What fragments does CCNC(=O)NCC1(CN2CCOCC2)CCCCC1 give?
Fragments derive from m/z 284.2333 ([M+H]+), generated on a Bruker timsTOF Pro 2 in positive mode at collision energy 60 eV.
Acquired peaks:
m/z = 65.0385; 67.0542; 69.0700; 70.0651; 72.0809; 77.0389; 79.0542; 81.0695; 83.0855; 88.0757; 91.0539; 95.0848; 100.0758; 105.0695; 107.0853; 108.0814; 109.1013; 124.1134; 126.1270; 196.1700
int = 0.13; 0.72; 0.04; 0.27; 0.05; 0.09; 0.29; 0.51; 0.04; 0.46; 0.12; 0.16; 1.00; 0.04; 0.11; 0.03; 0.37; 0.03; 0.06; 0.12
ion = C5H5+; C5H7+; C5H9+; C4H8N+; C4H10N+; -; C6H7+; C6H9+; C6H11+; C4H10NO+; C7H7+; C7H11+; C5H10NO+; C8H9+; C8H11+; C7H10N+; C8H13+; C8H14N+; C8H16N+; C12H22NO+
Collision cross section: 167.1
